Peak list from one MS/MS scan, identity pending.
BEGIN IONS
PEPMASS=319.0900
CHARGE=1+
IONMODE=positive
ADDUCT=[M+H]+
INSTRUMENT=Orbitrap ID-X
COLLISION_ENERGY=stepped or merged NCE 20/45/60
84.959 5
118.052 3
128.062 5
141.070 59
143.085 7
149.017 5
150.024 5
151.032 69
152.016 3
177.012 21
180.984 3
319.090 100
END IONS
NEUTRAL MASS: 318.0827
FRAGMENTS: 177.012 C8H5N2OS+; 151.032 C7H7N2S+; 150.024 C7H6N2S+; 143.085 C11H11+; 141.070 C11H9+
FORMULA: C19H14N2OS
GROUPS: amide; benzene ring; thiazole
SMILES: O=C(Cc1cccc2ccccc12)Nc1ccc2scnc2c1
